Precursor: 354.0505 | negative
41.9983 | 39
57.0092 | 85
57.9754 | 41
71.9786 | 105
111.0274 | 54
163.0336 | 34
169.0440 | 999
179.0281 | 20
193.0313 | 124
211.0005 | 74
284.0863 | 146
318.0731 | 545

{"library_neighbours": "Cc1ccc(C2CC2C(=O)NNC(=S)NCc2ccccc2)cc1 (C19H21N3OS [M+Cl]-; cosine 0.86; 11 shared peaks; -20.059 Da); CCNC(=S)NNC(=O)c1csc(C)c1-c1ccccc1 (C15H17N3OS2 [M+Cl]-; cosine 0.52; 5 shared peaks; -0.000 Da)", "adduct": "[M+Cl]-", "formula": "C15H17N3OS2", "precursor_ion": "C15H17ClN3OS2-", "groups": "amide; benzene ring; thiophene", "smiles": "CCc1cc(C(=O)NNC(=S)NCc2ccccc2)cs1", "name": "N-benzyl-2-[(5-ethyl-3-thienyl)carbonyl]hydrazinecarbothioamide", "instrument": "Orbitrap ID-X, MSn scans merged into one pseudo-MS2", "collision_energy": "merged NCE 15/20/40/60"}
